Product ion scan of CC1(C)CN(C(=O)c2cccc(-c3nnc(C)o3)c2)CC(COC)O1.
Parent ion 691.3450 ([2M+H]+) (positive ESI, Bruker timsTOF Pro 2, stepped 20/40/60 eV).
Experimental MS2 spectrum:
TALL: m/z 346.1771 [C18H24N3O4+]
MEDIUM: m/z 187.0508 [C10H7N2O2+] 314.1505 [C17H20N3O3+] 328.1661 [C18H22N3O3+]
SHORT: m/z 71.0493 [C4H7O+] 84.0810 [C5H10N+] 275.1032 [C14H15N2O4+]
Collision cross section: 265.9
